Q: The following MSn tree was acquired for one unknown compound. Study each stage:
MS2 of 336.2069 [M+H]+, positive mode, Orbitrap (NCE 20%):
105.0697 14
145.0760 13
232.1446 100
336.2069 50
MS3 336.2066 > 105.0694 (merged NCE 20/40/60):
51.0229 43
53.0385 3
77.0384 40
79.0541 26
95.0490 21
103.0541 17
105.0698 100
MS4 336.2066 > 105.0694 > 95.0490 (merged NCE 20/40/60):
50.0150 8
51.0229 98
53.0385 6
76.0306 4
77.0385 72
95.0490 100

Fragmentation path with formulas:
C21H26N3O+ -(C13H17N3O)-> C8H9+
What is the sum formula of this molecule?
C21H25N3O
Annotated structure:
CC(C)C(=O)NCCc1nc2ccccc2n1C(C)c1ccccc1
